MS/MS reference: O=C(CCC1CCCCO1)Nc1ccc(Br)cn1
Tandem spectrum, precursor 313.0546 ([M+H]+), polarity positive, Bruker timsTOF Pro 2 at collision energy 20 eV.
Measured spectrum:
m/z 141.092 100 C8H13O2+ / 123.081 27 C8H11O+ / 313.056 19 C13H18BrN2O2+ / 95.086 11 C7H11+ / 172.971 10 C5H6BrN2+ / 81.071 8 C6H9+ / 97.065 8 C6H9O+ / 85.029 4 C4H5O2+
